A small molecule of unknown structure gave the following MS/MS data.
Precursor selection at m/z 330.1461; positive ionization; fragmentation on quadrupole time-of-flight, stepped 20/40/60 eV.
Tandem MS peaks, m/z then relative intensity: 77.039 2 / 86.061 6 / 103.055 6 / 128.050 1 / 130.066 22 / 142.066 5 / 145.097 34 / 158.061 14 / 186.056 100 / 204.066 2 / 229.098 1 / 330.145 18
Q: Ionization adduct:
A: [M+H]+
Q: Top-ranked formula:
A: C17H19N3O4
Q: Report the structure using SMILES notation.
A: CNC(=O)C1CN(C(=O)c2cnc3c(C)cccc3c2O)CCO1
Q: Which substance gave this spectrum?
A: 4-(4-hydroxy-8-methylquinoline-3-carbonyl)-N-methylmorpholine-2-carboxamide
